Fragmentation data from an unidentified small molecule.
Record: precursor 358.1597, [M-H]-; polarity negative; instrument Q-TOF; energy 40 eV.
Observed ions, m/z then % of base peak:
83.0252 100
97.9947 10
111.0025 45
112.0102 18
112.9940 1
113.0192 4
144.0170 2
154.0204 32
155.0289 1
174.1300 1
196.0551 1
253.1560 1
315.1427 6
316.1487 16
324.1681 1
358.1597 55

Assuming [M-H]-, what neutral mass results? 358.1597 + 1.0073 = 359.1670 Da.
Candidates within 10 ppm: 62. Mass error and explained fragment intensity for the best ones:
C19H25N3O2S +0.6 ppm, 96%
C9H23F2N9O2S +1.7 ppm, 99%
C14H25F4N3OS +4.3 ppm, 99%
Candidate C19H25N3O2S preferred (+0.6 ppm, RDBE 9); candidates such as C9H23F2N9O2S achieve the same coverage only with more heteroatom kinds.
Product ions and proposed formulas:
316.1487 C17H22N3OS-, loss of ketene (C2H2O)
154.0204 C6H6N2OS-, loss of C13H18NO
113.0192 C4H5N2S-, loss of C15H19NO2
112.0102 C4H4N2S-, loss of C15H20NO2
111.0025 C4H3N2S-, loss of C15H21NO2
97.9947 C3H2N2S-, loss of C16H22NO2
Our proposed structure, s1cc(CN2CC(c3cc(C)ccc3C)OCC2C)nc1NC(C)=O, matches the formula C19H25N3O2S.
